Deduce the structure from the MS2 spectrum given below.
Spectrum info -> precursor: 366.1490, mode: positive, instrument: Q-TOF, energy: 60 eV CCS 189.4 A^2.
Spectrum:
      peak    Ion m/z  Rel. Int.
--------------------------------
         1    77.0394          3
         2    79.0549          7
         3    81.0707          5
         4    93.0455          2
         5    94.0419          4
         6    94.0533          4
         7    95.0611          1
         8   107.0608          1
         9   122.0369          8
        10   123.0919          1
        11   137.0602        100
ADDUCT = [M+H]+
FORMULA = C17H23N3O4S
GROUPS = amide; furan; pyrazole
SMILES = CCc1cc(C)c(C(=O)N2CCS(=O)(=O)CC2c2cnn(CC)c2)o1
NAME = 3-(1-ethyl-1H-pyrazol-4-yl)-4-(5-ethyl-3-methylfuran-2-carbonyl)-1lambda6-thiomorpholine-1,1-dione
